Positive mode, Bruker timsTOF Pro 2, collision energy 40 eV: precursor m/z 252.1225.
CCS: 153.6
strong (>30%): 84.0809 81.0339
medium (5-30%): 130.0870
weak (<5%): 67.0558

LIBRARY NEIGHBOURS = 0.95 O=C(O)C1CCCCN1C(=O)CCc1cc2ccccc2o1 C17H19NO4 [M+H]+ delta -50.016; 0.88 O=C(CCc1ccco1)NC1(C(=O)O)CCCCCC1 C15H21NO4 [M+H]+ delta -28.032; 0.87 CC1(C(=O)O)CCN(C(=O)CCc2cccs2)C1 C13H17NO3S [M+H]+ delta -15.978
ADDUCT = [M+H]+
FORMULA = C13H17NO4
DIAGNOSTIC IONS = 84.0809 = tetrahydropyridinium (piperidine type)
SMILES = O=C(O)C1CCCCN1C(=O)CCc1ccco1
